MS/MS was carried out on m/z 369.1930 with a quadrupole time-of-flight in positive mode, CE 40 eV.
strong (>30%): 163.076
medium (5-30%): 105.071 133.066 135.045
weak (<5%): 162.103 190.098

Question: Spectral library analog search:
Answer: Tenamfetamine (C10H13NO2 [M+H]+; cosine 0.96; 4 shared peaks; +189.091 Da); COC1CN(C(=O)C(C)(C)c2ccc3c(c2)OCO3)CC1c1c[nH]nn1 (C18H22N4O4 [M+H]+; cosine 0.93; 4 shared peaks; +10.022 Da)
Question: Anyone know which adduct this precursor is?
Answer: [M+H]+
Question: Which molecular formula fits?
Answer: C20H24N4O3
Question: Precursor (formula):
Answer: C20H25N4O3+
Question: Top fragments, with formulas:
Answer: 190.098 C10H12N3O+, 163.076 C10H11O2+, 162.103 C9H12N3+, 133.066 C9H9O+, 105.071 C8H9+
Question: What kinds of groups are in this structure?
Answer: amide; benzene ring; piperidine; pyrimidine
Question: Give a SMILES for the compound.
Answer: O1COc2ccc(C(C)(C)NC(=O)C3CCN(c4ncccn4)CC3)cc21
Question: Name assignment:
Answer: N-[2-(1,3-dioxaindan-5-yl)propan-2-yl]-1-(pyrimidin-2-yl)piperidine-4-carboxamide
